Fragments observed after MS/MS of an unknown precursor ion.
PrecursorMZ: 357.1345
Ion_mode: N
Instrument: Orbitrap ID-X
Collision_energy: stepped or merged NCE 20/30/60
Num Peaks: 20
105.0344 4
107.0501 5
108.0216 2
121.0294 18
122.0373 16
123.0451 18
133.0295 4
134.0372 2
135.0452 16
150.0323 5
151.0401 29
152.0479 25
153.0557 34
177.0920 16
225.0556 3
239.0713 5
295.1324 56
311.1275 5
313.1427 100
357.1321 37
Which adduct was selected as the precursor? [M-H]-. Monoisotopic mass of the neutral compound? 358.1416. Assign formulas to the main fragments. 295.1324 C19H19O3-, 153.0557 C8H9O3-, 152.0479 C8H8O3-, 151.0401 C8H7O3-, 121.0294 C7H5O2-. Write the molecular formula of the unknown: C20H22O6. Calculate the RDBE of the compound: 10. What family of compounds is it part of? Benzene and substituted derivatives / Diphenylethers. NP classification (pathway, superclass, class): Polyketides / Diphenyl ethers (DPEs) / Fungal DPEs. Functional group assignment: carboxylic acid; phenol; alcohol; benzene ring; prenyl. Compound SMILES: CC(C)=CCc1ccc(Oc2c(O)cc(C)cc2CO)c(C(=O)O)c1O. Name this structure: 2-Hydroxy-6-[2-hydroxy-6-(hydroxymethyl)-4-methyl-phenoxy]-3-(3-methylbut-2-enyl)benzoic acid.
